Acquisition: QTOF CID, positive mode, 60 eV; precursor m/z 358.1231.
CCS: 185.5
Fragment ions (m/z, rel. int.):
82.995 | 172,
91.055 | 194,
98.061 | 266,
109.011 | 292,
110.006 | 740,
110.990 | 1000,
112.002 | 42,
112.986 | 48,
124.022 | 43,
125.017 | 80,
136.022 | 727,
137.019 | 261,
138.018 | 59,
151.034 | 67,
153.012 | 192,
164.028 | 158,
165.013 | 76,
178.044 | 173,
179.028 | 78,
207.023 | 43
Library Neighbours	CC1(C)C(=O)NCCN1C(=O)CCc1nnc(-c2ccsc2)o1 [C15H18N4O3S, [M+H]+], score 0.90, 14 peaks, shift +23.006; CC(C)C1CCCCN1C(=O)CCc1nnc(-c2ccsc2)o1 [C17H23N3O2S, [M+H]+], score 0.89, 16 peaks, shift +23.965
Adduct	[M+H]+
Neutral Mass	357.1147
Candidate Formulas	C14H18F2N5O2P (-2.2 ppm), C18H19N3O3S (+3.1 ppm), C17H21ClFNO4 (+4.2 ppm), C11H21F5NO4P (+8.4 ppm); 86 CHNOPSFCl formulas within 10 ppm
Formula	C18H19N3O3S
Name	N-[2-(2-methylphenoxy)ethyl]-3-[5-(thiophen-3-yl)-1,3,4-oxadiazol-2-yl]propanamide
Smiles	Cc1ccccc1OCCNC(=O)CCc1nnc(-c2ccsc2)o1
